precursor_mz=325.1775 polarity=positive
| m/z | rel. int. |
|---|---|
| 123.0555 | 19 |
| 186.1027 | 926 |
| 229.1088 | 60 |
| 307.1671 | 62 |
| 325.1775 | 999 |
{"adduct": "[M+H]+", "neutral_mass": "324.1699", "formula": "C17H20N6O", "fragments": "307.1671 C17H19N6+; 229.1088 C12H13N4O+; 186.1027 C11H12N3+", "groups": "amide, benzene ring, pyrazole", "smiles": "Cc1cc(C(=O)NCCc2nnc(-c3ccccc3)n2C)n(C)n1", "instrument": "Orbitrap ID-X", "collision_energy": "NCE 20%"}
